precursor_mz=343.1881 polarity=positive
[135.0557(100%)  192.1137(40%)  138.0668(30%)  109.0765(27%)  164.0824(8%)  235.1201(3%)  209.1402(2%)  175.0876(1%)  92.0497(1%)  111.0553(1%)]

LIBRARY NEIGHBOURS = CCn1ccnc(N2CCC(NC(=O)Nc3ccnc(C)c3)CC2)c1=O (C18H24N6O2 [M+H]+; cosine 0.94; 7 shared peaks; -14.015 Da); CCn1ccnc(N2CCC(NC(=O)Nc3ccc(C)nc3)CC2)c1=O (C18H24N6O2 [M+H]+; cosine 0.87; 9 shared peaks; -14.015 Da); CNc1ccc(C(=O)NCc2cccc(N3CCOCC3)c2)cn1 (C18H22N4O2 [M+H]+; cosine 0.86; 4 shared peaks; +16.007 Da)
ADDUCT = [M+H]+
CANDIDATE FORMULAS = C14H31O7P (+0.2 ppm), C17H22N6O2 (+1.2 ppm), C16H29F3O2S (-9.4 ppm); 44 CHNOPSFCl formulas within 10 ppm
FORMULA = C17H22N6O2
FRAGMENTS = 235.1201 C11H15N4O2+; 192.1137 C10H14N3O+; 164.0824 C8H10N3O+; 138.0668 C6H8N3O+; 135.0557 C7H7N2O+; 109.0765 C6H9N2+
GROUPS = urea, pyridine, piperidine
SMILES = Cc1cc(NC(=O)NC2CCN(c3nccn(C)c3=O)CC2)ccn1
INSTRUMENT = Bruker timsTOF Pro 2
COLLISION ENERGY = 40 eV
CCS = 184.9
